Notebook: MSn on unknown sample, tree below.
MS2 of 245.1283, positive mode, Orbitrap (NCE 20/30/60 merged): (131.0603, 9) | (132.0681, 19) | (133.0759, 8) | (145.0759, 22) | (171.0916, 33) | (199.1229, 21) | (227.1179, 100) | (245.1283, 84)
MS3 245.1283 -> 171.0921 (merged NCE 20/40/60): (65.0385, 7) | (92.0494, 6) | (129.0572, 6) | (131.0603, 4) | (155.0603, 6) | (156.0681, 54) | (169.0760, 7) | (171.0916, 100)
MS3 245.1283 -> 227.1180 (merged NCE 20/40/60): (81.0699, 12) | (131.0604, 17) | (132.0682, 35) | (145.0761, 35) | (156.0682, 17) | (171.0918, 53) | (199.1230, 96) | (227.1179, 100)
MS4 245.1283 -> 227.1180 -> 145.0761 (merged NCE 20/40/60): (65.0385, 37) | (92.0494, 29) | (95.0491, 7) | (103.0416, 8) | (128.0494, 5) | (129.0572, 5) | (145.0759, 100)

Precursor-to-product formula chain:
C14H17N2O2+ -(C3H6O2)-> C11H11N2+
C14H17N2O2+ -(H2O)-> C14H15N2O+ -(C5H6O)-> C9H9N2+
Question: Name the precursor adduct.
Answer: [M+H]+
Question: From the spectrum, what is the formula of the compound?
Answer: C14H16N2O2
Question: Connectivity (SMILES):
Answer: C1CCCC(c2nc3ccccc3[nH]2)C1C(=O)O
